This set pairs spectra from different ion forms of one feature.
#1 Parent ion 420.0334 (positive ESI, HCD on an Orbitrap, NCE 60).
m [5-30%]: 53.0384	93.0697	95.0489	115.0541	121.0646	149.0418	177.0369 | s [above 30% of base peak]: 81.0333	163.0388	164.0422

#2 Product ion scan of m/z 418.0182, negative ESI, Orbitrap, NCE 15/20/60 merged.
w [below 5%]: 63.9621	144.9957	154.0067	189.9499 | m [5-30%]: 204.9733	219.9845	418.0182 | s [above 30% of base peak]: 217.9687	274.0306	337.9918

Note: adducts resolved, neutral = 419.0261 from 420.0334 as [M+H]+; 419.0255 from 418.0182 as [M-H]-.
Formula: C16H18ClNO6S2
Fragments: from the [M+H]+ precursor, 81.0333 C5H5O+; 53.0384 C4H5+
Smiles: COc1ccc(S(=O)(=O)N2CCC(S(=O)(=O)Cc3ccco3)C2)cc1Cl
